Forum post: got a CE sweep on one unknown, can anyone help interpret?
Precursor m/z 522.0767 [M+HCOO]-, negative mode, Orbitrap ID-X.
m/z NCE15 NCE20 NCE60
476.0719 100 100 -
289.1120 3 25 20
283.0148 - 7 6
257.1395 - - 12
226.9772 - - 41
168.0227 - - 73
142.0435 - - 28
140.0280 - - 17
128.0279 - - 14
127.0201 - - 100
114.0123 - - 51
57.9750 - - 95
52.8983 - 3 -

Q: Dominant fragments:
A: 476.0719 C21H20Cl2N5O2S-, 168.0227 C8H7ClNO-, 142.0435 C7H9ClN-, 128.0279 C6H7ClN-, 57.9750 CNS-
Q: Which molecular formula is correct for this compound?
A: C21H21Cl2N5O2S
Q: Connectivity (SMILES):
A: CC(NC(=O)CSc1nnc(CC(=O)Nc2ccc(Cl)c(Cl)c2)n1C)c1ccccc1
